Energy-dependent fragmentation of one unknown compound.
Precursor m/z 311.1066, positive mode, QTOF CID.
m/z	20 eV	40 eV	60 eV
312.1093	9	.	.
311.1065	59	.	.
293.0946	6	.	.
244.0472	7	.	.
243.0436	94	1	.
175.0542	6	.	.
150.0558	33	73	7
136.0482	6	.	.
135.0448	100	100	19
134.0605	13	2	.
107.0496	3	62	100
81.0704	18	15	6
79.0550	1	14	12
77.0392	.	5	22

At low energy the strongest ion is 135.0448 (C8H7O2+), but at high energy 107.0496 (C7H7O+) outgrows it.
1. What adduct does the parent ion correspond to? [M+H]+
2. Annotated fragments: 243.0436 C9H11N2O4S+; 150.0558 C8H8NO2+; 135.0448 C8H7O2+; 134.0605 C8H8NO+; 107.0496 C7H7O+; 81.0704 C6H9+; 79.0550 C6H7+; 77.0392 C6H5+
3. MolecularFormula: C14H18N2O4S
4. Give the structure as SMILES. O=C(O)c1ccc(CNS(=O)(=O)N2CC3CCC2C3)cc1
